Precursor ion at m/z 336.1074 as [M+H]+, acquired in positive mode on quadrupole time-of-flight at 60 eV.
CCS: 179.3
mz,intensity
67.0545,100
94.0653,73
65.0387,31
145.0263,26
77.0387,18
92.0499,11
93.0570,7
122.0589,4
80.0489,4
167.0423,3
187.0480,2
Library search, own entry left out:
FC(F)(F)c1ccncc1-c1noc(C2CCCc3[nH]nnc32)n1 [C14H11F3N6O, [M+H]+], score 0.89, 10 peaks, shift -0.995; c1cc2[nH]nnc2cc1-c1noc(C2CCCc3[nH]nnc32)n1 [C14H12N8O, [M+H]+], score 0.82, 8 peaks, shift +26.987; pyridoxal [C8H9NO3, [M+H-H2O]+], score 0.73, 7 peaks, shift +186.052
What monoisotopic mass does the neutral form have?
335.0994
Predicted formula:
C15H12F3N5O
What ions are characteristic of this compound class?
77.0387 = phenyl
Which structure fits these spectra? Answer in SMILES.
FC(F)(F)c1cccc(-c2noc(C3CCCc4[nH]nnc43)n2)c1
Molecule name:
4-{3-[3-(trifluoromethyl)phenyl]-1,2,4-oxadiazol-5-yl}-4,5,6,7-tetrahydro-1H-1,2,3-benzotriazole
